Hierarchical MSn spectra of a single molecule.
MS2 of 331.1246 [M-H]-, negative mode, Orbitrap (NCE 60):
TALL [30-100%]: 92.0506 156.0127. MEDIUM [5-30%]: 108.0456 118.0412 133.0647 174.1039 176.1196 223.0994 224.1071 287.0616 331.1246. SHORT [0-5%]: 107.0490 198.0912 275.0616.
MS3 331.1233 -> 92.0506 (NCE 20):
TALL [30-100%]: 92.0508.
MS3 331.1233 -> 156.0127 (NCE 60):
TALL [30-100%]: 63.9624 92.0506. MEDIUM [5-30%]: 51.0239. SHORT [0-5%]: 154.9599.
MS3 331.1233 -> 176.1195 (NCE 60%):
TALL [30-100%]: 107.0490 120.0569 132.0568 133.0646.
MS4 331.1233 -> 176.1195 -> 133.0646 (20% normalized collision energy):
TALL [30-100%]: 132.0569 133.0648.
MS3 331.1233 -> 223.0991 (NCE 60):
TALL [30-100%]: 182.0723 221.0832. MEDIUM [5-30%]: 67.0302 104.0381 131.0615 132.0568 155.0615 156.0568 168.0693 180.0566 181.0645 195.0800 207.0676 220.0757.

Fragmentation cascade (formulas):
C16H19N4O2S- -(C10H13N3O2S)-> C6H6N-
C16H19N4O2S- -(C10H13N3)-> C6H6NO2S-
C16H19N4O2S- -(C6H5NO2S)-> C10H14N3- -(C3H7)-> C7H7N3-
Based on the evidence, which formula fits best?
C16H20N4O2S
Structure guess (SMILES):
Cc1ccc(S(=O)(=O)Nc2ccc(N3CCCCC3)nc2)cn1
